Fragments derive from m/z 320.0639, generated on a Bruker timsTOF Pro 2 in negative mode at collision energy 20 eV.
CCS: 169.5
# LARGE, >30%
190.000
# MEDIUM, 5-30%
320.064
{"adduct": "[M-H]-", "formula": "C12H19NO5S2", "smiles": "COCC(C)(CC(=O)O)NS(=O)(=O)c1sc(C)cc1C"}
